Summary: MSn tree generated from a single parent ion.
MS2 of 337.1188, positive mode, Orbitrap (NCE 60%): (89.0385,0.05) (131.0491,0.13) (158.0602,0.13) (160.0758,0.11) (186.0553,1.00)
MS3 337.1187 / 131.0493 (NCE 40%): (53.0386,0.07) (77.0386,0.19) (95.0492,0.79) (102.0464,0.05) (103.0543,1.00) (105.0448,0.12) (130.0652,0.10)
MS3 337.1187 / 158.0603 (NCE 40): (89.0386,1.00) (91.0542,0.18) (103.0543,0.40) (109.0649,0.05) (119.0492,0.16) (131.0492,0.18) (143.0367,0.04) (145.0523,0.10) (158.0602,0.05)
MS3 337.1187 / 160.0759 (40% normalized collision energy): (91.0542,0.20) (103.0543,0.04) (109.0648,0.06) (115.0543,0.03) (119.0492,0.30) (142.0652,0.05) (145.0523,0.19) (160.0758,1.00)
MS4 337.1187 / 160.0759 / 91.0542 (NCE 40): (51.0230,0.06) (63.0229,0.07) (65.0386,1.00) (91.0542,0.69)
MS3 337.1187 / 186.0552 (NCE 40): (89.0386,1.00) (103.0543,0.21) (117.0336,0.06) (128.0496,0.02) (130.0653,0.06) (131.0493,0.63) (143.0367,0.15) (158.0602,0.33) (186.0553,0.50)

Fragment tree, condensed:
C19H17N2O4+, minus C9H9NO3 gives C10H8NO+
C19H17N2O4+, minus C9H7NO3 gives C10H10NO+, minus C3H3NO gives C7H7+
C19H17N2O4+, minus C8H9NO2 gives C11H8NO2+
{"adduct": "[M+H]+", "formula": "C19H16N2O4", "name": "CeMMEC1", "smiles": "Cn1cc(C(=O)Nc2ccc3c(c2)OCCO3)c2ccccc2c1=O"}
